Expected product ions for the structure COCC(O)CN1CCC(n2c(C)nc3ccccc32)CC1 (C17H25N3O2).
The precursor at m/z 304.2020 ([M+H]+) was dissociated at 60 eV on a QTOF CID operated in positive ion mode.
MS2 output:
98.097  1000; 70.066  287; 96.081  132; 133.077  76; 110.097  71; 82.066  69; 83.074  65; 92.050  50
CCS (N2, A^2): 179.5
